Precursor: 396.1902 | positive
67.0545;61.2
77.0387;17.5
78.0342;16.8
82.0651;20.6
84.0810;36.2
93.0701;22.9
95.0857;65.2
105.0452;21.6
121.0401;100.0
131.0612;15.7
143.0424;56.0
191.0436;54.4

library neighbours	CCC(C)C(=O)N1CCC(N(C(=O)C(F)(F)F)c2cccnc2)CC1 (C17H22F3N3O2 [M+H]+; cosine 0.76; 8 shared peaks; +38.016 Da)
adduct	[M+H]+
candidate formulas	C13H24F3N9S (+0.4 ppm), C15H30N3O7P (+2.0 ppm), C20H24F3N3O2 (+2.2 ppm), C18H32F2NO2PS (-7.6 ppm); 87 CHNOPSFCl formulas within 10 ppm
formula	C20H24F3N3O2
precursor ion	C20H25F3N3O2+
groups	amide, pyridine, piperidine, trifluoromethyl
smiles	C=CCC(CC=C)C(=O)N1CCC(N(C(=O)C(F)(F)F)c2cccnc2)CC1
instrument	Bruker timsTOF Pro 2
collision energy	60 eV
ccs	189.1
